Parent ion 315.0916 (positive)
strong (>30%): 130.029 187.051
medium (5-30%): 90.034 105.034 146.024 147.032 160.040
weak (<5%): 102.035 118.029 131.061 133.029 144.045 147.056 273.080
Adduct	[M+H]+
Neutral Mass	314.0837
Candidate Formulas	C11H17ClF2N2O4 (-0.5 ppm), C15H14N4O2S (+1.8 ppm), C19H16ClFO (-9.7 ppm); 66 CHNOPSFCl formulas within 10 ppm
Formula	C15H14N4O2S
Fragments	187.051 C10H7N2O2+; 130.029 C8H4NO+; 105.034 C7H5O+
Diagnostic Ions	105.034 = benzoyl
Smiles	CCc1cnc(NC(=O)c2ccccc2-c2nnc(C)o2)s1
Instrument	Bruker timsTOF Pro 2
Collision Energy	40 eV
Ccs	168.6
